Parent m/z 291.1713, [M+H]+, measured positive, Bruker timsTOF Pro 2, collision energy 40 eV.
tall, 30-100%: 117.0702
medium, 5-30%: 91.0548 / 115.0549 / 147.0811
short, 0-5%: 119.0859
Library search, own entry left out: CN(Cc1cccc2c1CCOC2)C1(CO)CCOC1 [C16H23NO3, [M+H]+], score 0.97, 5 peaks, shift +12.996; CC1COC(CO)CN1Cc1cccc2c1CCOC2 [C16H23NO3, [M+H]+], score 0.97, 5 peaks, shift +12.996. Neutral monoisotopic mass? 290.1630. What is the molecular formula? C16H22N2O3. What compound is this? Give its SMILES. CC1CN(Cc2cccc3c2CCOC3)CC(C(N)=O)O1.
